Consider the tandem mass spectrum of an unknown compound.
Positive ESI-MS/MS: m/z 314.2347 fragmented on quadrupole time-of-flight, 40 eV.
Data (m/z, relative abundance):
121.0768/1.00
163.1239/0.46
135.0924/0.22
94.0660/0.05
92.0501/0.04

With [M+H]+ as the ion type, we get M = 314.2347 - 1.0073 = 313.2274.
Candidates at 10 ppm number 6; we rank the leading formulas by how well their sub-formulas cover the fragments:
C15H28FN5O -1.2 ppm, 100%
C18H27N5 +2.5 ppm, 100%
C15H31N5S -8.3 ppm, 100%
C17H32ClN3 -3.4 ppm, 3%
C17H31NO4 +6.8 ppm, 3%
Tied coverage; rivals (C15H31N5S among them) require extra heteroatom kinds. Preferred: C18H27N5, +2.5 ppm, RDBE 8.
Fragments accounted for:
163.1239 C10H15N2+, loss of C8H13N3
135.0924 C8H11N2+, loss of C10H17N3
121.0768 C7H9N2+, loss of C11H19N3
94.0660 C6H8N+, loss of C12H20N4
92.0501 C6H6N+, loss of C12H22N4
Note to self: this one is CC(C)n1ncc2c1C(NCc1cccnc1N(C)C)CCC2, C18H27N5.
